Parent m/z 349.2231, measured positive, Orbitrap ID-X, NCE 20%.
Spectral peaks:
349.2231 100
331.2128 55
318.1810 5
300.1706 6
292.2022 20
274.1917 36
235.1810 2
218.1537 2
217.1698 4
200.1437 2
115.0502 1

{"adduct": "[M+H]+", "formula": "C18H28N4O3", "smiles": "CNC(=O)NCC(=O)NCC1CCN(CC(O)c2ccccc2)CC1"}
